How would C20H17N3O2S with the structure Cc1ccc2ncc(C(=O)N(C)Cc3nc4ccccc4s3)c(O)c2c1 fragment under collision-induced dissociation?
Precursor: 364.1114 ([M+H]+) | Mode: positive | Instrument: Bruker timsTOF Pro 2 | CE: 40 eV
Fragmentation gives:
mz: 130.065, int: 0.05 <C9H8N+>
mz: 136.022, int: 0.59 <C7H6NS+>
mz: 142.066, int: 0.02 <C10H8N+>
mz: 148.022, int: 0.13 <C8H6NS+>
mz: 158.061, int: 0.06 <C10H8NO+>
mz: 179.064, int: 0.13 <C9H11N2S+>
mz: 186.055, int: 1.00 <C11H8NO2+>
